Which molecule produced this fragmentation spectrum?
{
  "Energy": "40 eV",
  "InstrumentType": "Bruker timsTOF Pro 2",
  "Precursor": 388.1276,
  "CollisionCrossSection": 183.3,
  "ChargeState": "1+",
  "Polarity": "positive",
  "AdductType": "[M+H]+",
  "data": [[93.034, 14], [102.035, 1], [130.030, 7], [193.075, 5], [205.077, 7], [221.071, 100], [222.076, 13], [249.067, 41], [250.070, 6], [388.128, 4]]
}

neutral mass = 387.1195
precursor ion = C20H17F3N3O2+
fragments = 249.067 C15H9N2O2+, 221.071 C14H9N2O+, 205.077 C14H9N2+, 193.075 C13H9N2+
formula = C20H16F3N3O2
rdbe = 13
groups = amide, benzene ring, trifluoromethyl
name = N-cyclopropyl-4-oxo-3-phenyl-N-(2,2,2-trifluoroethyl)-3,4-dihydrophthalazine-1-carboxamide
smiles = O=C(c1nn(-c2ccccc2)c(=O)c2ccccc12)N(CC(F)(F)F)C1CC1
